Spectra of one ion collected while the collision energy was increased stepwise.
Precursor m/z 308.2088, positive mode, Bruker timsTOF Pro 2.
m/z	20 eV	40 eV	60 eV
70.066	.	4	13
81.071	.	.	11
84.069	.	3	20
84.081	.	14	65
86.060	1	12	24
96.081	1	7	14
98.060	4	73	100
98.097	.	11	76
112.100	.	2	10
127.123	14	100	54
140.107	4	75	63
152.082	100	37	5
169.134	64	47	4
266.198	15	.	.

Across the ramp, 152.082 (C7H10N3O+) is the base peak at the low end and 98.060 (C5H8NO+) at the high end.
{"adduct": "[M+H]+", "fragments": "266.198 C13H24N5O+; 169.134 C9H17N2O+; 152.082 C7H10N3O+; 140.107 C8H14NO+; 127.123 C7H15N2+; 112.100 C6H12N2+; 98.097 C6H12N+; 98.060 C5H8NO+", "formula": "C15H25N5O2", "smiles": "CC(=O)N1CCN(Cc2nnc(N3CCCC3)o2)CC1(C)C"}
